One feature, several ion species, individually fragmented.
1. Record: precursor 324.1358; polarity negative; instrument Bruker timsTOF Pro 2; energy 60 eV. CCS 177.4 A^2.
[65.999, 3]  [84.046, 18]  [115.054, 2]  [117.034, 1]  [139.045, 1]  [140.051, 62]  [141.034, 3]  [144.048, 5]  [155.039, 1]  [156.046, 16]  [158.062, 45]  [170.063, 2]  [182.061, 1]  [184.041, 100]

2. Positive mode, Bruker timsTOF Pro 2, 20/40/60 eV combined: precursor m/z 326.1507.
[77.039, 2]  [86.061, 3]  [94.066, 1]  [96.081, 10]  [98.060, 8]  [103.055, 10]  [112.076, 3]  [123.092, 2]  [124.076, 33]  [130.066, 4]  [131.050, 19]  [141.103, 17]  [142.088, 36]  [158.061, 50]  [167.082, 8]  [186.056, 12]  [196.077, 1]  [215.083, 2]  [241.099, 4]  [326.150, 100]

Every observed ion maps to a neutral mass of 325.1431 from 324.1358 as [M-H]-; 325.1434 from 326.1507 as [M+H]+.
FORMULA: C18H19N3O3
FRAGMENTS: from the [M+H]+ precursor, 186.056 C11H8NO2+; 158.061 C10H8NO+; 141.103 C7H13N2O+; 124.076 C7H10NO+; 96.081 C6H10N+
SMILES: O=C(Cc1cc2ccccc2c(=O)[nH]1)N1CC(N2CCCC2=O)C1
